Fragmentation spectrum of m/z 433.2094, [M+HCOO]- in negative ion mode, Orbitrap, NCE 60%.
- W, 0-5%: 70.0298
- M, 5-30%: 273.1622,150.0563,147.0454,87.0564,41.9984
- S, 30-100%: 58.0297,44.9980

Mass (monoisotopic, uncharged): 388.2111
Precursor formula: C21H29N4O6-
Assign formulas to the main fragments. 87.0564 C3H7N2O-; 58.0297 C2H4NO-; 41.9984 CNO-
Determine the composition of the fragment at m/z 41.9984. CNO-
Which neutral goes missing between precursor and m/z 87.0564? C18H22N2O5
Diagnostic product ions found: 41.9984 = cyanate
Identify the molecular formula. C20H28N4O4
Degrees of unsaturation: 9
Which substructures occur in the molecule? amide; methoxy; urea; benzene ring; pyrrolidine
Annotation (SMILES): COc1cc(C)ccc1C(=O)N1CCC2(NC(=O)CCNC(N)=O)CCCC12
